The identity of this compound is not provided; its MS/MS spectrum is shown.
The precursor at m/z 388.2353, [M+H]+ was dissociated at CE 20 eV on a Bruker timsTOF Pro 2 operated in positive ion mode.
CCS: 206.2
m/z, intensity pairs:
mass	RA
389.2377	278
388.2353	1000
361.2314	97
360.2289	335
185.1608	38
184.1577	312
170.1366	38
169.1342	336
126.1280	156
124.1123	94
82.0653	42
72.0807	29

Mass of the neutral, [M+H]+ basis: 388.2353 - 1.0073 = 387.2280 Da
Candidate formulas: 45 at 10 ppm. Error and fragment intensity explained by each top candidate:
C11H31FN9O3P +2.3 ppm, 74%
C20H29N5O3 +2.5 ppm, 74%
C16H33F3N3O2P +4.6 ppm, 74%
C15H30ClN9O +4.7 ppm, 74%
C25H29N3O -7.8 ppm, 55%
Candidate C20H29N5O3 preferred (+2.5 ppm, RDBE 9); candidates such as C15H30ClN9O achieve the same coverage only with more heteroatom kinds.
Major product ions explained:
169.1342 C9H17N2O+, loss of C11H13N3O2
126.1280 C8H16N+, loss of C12H14N4O3
124.1123 C8H14N+, loss of C12H16N4O3
82.0653 C5H8N+, loss of C15H22N4O3
Here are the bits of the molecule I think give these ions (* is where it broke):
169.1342 *C(=O)NC1CCN(C(C)C)CC1
126.1280 *C1CCN(C(C)C)CC1
124.1123 *C1CCN(C(C)C)CC1
82.0653 *C1CCN(*)CC1
Record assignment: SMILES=COc1ccc(-c2cn(CC(=O)NC3CCN(C(C)C)CC3)nn2)cc1OC; formula=C20H29N5O3
